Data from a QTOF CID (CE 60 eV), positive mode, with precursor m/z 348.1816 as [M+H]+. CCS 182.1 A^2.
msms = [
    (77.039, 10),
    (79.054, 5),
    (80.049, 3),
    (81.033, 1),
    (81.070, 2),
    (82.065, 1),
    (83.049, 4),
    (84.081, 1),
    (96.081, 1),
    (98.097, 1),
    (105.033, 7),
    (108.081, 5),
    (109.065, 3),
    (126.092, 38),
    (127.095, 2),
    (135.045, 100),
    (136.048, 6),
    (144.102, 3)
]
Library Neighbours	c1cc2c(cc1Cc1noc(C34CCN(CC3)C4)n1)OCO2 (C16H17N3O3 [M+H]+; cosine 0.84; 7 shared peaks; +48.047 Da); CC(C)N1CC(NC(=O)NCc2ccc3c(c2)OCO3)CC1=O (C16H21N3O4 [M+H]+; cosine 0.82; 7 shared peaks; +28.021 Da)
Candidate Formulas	C20H29NS2 (+0.5 ppm), C10H27F2N7S2 (+1.7 ppm), C15H21F4N5 (+2.9 ppm), C19H25NO5 (+3.0 ppm), C12H28ClF2N5S (+6.1 ppm); 36 CHNOPSFCl formulas within 10 ppm
Formula	C19H25NO5
Precursor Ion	C19H26NO5+
Smiles	CC(C)OC(=O)CC1CCCN(C(=O)Cc2ccc3c(c2)OCO3)C1
Name	propan-2-yl 2-{1-[2-(1,3-dioxaindan-5-yl)acetyl]piperidin-3-yl}acetate
